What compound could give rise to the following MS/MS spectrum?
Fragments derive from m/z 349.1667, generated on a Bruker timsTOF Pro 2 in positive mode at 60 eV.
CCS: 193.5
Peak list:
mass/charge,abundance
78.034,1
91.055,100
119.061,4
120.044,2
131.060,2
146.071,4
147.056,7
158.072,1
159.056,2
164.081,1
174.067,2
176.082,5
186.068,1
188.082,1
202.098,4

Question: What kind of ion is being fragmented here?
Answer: [M+H]+
Question: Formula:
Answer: C20H20N4O2
Question: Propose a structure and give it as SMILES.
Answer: C#CCNC(=O)c1ccc(NC2CCN(Cc3ccccc3)C2=O)nc1
Question: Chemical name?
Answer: 6-[(1-benzyl-2-oxopyrrolidin-3-yl)amino]-N-(prop-2-yn-1-yl)pyridine-3-carboxamide
